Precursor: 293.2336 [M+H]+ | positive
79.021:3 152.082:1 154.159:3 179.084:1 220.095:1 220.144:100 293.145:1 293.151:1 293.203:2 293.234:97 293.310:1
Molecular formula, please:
C16H28N4O
Write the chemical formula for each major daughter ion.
220.144 C12H18N3O+
Which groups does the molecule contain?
methoxy, tertiary amine, piperidine, pyrimidine
Write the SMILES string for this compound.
Cc1ncnc(N2CCC(CN(C)C(C)C)CC2)c1OC
Which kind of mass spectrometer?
Orbitrap ID-X
Which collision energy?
NCE 20
